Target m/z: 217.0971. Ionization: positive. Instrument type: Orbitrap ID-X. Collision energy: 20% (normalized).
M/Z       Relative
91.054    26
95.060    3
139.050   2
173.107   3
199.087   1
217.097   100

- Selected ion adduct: [M+H]+
- Formula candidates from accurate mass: C12H12N2O2 (-0.3 ppm), C9H16ClF3 (+2.6 ppm), C7H13ClN6 (+3.7 ppm), C7H15F3N2S (-4.5 ppm)
- Chemical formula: C12H12N2O2
- Are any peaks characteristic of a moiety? 91.054 = benzyl/tropylium
- Which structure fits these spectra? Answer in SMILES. Cn1ncc(C(=O)O)c1Cc1ccccc1
